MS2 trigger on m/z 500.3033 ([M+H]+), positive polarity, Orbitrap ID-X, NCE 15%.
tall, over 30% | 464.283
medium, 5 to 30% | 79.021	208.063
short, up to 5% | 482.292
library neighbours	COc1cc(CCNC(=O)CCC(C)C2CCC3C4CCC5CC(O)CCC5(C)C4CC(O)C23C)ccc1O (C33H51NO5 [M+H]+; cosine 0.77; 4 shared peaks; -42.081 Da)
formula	C26H45NO6S
rdbe	5
class	Bile acids, alcohols and derivatives
np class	Terpenoids / Steroids / Cholane steroids
groups	amide; alcohol; sulfonic acid; steroid-type tetracycle
smiles	CC(CCC(=O)NCCS(=O)(=O)O)C1CCC2C3C(O)CC4CC(O)CCC4(C)C3CCC12C
main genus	Homo
